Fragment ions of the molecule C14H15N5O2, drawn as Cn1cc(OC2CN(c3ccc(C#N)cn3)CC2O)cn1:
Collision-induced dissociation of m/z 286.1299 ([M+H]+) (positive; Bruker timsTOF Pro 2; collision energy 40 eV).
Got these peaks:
103.030:104[C6H3N2+] 132.057:389[C7H6N3+] 142.053:60[C9H6N2+] 143.061:170[C9H7N2+] 144.057:220[C8H6N3+] 155.062:49[C10H7N2+] 170.072:731[C10H8N3+] 172.088:999[C10H10N3+]
